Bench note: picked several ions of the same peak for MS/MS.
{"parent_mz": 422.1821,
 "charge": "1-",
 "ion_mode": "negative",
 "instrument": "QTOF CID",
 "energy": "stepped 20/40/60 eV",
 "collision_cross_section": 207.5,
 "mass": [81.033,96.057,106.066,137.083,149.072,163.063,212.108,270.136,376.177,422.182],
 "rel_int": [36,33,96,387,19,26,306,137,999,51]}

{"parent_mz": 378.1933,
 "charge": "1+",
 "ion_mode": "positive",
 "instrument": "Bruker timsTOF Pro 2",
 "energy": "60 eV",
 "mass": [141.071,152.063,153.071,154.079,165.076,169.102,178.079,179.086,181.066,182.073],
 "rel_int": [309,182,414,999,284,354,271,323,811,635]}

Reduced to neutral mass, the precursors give 377.1839 from 422.1821 as [M+HCOO]-; 377.1860 from 378.1933 as [M+H]+.
{"formula": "C21H23N5O2", "fragments": "from the [M+HCOO]- precursor, 376.177 C21H22N5O2-; 270.136 C14H16N5O-; 212.108 C14H14NO-; 137.083 C6H9N4-; 106.066 C7H8N-", "smiles": "Cc1cccc(Oc2ccccc2CNC(=O)NC2CCc3ncnn3C2)c1"}
